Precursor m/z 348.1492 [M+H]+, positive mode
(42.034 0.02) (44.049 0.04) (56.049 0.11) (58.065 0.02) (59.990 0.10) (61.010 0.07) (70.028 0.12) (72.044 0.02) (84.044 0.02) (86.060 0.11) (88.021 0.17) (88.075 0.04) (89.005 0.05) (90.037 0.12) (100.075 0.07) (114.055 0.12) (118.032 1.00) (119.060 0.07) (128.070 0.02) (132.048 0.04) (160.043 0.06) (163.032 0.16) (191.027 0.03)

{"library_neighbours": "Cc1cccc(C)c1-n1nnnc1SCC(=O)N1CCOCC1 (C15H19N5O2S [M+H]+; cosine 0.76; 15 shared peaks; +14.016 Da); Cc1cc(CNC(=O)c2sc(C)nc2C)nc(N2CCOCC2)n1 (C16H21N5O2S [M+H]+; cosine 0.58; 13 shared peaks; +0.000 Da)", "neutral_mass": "347.1416", "formula": "C16H21N5O2S", "fragments": "118.032 C4H8NOS+, 114.055 C5H8NO2+, 90.037 C3H8NS+, 88.021 C3H6NS+, 86.060 C4H8NO+, 70.028 C3H4NO+, 59.990 CH2NS+, 56.049 C3H6N+", "smiles": "CC(C)c1ccc(-n2nnnc2SCC(=O)N2CCOCC2)cc1", "instrument": "Orbitrap ID-X", "collision_energy": "60% (normalized)"}
